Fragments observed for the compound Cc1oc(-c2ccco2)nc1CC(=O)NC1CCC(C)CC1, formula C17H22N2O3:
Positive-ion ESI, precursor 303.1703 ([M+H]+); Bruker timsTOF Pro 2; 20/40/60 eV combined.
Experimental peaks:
303.171 999
162.056 884
207.077 522
94.030 335
190.051 303
189.067 224
95.014 170
97.102 106
164.070 68
69.034 59
114.129 30
96.045 20
Collision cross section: 178.7
